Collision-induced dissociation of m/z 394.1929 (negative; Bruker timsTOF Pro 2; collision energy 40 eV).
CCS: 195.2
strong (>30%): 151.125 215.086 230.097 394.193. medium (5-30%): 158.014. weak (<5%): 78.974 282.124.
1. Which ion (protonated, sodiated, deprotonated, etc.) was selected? [M-H]-
2. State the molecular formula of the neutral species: C18H29N5O3S
3. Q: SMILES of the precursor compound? Cc1nn(CC(C)C)c(C)c1S(=O)(=O)NC1CCCOC1c1cnn(C)c1
